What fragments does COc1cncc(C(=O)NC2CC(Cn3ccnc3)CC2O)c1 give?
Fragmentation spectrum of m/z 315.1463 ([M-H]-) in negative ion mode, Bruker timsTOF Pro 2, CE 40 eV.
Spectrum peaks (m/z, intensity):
- over 30%: 67.0312 [C3H3N2-], 93.0224, 108.0457 [C6H6NO-], 151.0507 [C7H7N2O2-]
- 5 to 30%: 83.0515 [C5H7O-], 163.0514 [C8H7N2O2-], 192.0553, 245.0944, 281.1058 [C15H13N4O2-], 297.1374 [C16H17N4O2-], 313.1333, 315.1486 [C16H19N4O3-]
CCS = 181.7
